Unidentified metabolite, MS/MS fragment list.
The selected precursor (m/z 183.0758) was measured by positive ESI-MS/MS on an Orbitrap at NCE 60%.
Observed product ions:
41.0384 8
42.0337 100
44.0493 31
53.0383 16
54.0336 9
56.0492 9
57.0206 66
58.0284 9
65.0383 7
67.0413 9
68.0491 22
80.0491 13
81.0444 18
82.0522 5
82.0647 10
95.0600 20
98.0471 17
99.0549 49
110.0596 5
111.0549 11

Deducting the [M+H]+ adduct from the precursor gives 183.0758 - 1.0073 = 182.0685 Da.
There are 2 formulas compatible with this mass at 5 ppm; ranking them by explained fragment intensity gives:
C8H10N2O3 -3.4 ppm, 100%
C6H12F2N2S -2.2 ppm, 51%
The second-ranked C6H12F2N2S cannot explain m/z 99.0549, whereas C8H10N2O3 assigns it as C4H7N2O+.
Formula C8H10N2O3 matches the most product ion signal (-3.4 ppm, 5 rings plus double bonds).
Candidate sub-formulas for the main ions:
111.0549 C5H7N2O+, loss of C3H4O2
99.0549 C4H7N2O+, loss of C4H4O2
98.0471 C4H6N2O+, loss of C4H5O2
95.0600 C5H7N2+, loss of C3H4O3
82.0522 C4H6N2+, loss of C4H5O3
81.0444 C4H5N2+, loss of C4H6O3
53.0383 C4H5+, loss of C4H6N2O3
41.0384 C3H5+, loss of C5H6N2O3
Fragment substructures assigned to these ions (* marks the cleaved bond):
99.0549 *Oc1cnn(C)c1
98.0471 *Oc1cnn(C)c1
82.0522 *c1cnn(C)c1
81.0444 *c1cnn(C)c1
Structure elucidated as Cn1cc(OC2(C(=O)O)CC2)cn1; its formula is C8H10N2O3.
